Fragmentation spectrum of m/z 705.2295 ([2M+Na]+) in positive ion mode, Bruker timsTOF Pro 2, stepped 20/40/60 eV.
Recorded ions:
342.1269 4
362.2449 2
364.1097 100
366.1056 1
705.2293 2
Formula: C18H19N3O2S.
